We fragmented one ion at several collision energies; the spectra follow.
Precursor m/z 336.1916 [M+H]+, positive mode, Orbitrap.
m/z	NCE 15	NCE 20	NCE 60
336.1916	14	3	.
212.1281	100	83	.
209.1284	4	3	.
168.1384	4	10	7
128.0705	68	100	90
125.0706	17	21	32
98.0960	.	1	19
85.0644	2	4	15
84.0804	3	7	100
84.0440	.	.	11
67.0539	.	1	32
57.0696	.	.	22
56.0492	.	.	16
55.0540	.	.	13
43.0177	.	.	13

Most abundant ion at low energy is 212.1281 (C11H18NO3+); at high energy it is 84.0804 (C5H10N+).
What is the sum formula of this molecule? C17H25N3O4
Output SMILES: Cc1cc(OC2CCCN(C(=O)OC3CCOCC3)C2)nc(C)n1
